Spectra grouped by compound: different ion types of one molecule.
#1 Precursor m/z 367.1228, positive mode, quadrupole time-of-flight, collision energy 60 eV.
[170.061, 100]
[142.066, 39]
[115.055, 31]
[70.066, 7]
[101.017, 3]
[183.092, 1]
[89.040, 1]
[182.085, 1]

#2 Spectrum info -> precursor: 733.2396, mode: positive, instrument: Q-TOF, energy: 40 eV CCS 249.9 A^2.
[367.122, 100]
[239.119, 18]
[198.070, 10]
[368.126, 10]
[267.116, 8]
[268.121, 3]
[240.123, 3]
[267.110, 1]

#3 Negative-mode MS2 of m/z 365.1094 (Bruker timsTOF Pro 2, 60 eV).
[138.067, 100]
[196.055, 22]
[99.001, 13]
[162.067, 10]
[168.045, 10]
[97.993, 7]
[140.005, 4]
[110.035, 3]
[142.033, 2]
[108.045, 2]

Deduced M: 366.1155 from 367.1228 as [M+H]+, 366.1162 from 733.2396 as [2M+H]+, 366.1167 from 365.1094 as [M-H]-.
{"formula": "C19H18N4O2S", "fragments": "from the [M+H]+ precursor, 170.061 C11H8NO+, 142.066 C10H8N+, 101.017 C3H5N2S+, 70.066 C4H8N+", "smiles": "O=C(Nc1nccs1)C1CCCN1C(=O)Cc1cnc2ccccc2c1"}
